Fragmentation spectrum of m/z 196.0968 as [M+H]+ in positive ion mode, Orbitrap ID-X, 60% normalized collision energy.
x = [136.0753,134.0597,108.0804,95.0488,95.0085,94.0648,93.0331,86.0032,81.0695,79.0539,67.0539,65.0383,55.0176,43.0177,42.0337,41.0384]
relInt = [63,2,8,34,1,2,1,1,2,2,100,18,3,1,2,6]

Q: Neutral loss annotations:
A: C2H4O2 (acetic acid) to 136.0753
Q: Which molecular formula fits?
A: C10H13NO3
Q: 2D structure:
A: Cc1nc2c(o1)CCCC2CC(=O)O
